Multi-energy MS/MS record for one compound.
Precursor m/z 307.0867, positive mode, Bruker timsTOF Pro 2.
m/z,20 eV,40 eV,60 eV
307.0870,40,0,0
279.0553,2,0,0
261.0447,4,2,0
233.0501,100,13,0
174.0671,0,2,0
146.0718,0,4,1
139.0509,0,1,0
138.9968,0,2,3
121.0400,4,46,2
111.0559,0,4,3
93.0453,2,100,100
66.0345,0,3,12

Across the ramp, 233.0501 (C10H9N4OS+) is the base peak at the low end and 93.0453 (C5H5N2+) at the high end.
Identify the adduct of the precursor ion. [M+H]+. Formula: C13H14N4O3S. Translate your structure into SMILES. CCOC(=O)Cc1csc(NC(=O)c2cnc(C)cn2)n1.
